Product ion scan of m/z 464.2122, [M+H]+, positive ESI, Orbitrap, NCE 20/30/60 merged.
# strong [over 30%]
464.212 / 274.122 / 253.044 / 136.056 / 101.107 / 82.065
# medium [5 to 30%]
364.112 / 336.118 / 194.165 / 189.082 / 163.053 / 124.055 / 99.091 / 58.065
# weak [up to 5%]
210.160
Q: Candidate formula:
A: C22H30FN5O3S
Q: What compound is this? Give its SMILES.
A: Cc1nn(-c2ccc(F)cc2)c(C)c1S(=O)(=O)N1CCC(C(=O)N2CCN(C)CC2)CC1
Q: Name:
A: 1-(1-{[1-(4-FLUOROPHENYL)-3,5-DIMETHYL-1H-PYRAZOL-4-YL]SULFONYL}PIPERIDINE-4-CARBONYL)-4-METHYLPIPERAZINE
